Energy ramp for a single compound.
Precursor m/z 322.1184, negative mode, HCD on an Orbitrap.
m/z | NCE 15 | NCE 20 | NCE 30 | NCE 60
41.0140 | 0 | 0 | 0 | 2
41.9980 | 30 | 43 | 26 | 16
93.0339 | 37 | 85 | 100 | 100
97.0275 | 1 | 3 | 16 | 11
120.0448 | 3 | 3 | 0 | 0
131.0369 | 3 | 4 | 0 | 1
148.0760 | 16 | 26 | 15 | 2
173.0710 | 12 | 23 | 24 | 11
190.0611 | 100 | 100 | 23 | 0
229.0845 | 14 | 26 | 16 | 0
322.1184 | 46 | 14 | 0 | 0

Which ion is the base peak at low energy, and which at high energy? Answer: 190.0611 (C9H8N3O2-) and 93.0339 (C6H5O-), respectively.
adduct	[M-H]-
fragments	229.0845 C12H11N3O2-, 190.0611 C9H8N3O2-, 148.0760 C9H10NO-, 97.0275 C3H3N3O-, 93.0339 C6H5O-, 41.9980 CNO-
formula	C18H17N3O3
smiles	O(Cc1nnc(NC(=O)CCc2ccccc2)o1)c1ccccc1
